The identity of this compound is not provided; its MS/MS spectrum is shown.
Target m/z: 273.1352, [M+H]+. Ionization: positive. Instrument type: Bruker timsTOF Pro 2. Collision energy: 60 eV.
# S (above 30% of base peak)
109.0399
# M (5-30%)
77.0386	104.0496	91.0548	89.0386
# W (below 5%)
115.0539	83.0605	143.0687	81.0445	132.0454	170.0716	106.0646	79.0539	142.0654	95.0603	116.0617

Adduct [M+H]+ -> M = 273.1352 - 1.0073 = 272.1279 Da
Tolerance 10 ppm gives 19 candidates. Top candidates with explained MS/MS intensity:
C11H17FN4O3 -2.0 ppm, 95%
C14H16N4O2 +2.2 ppm, 100%
C12H21N2O3P -3.9 ppm, 93%
C13H21ClN2O2 -4.5 ppm, 82%
C9H17ClN8 +5.3 ppm, 95%
Fragment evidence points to C14H16N4O2; deviation +2.2 ppm, 9 rings plus double bonds.
Explaining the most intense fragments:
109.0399 C5H5N2O+, loss of C9H12N2O
104.0496 C7H6N+, loss of C7H11N3O2
91.0548 C7H7+, loss of C7H10N4O2
89.0386 C7H5+, loss of C7H12N4O2
83.0605 C4H7N2+, loss of C10H10N2O2
77.0386 C6H5+, loss of C8H12N4O2; phenyl
Portions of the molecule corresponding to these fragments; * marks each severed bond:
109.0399 *C(=O)c1ccnn1C
104.0496 *Nc1cc(*)ccc1C
91.0548 *c1ccc(C)c(*)c1
89.0386 *c1ccc(C)c(*)c1
Structure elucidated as CNC(=O)c1ccc(C)c(NC(=O)c2ccnn2C)c1; its formula is C14H16N4O2.
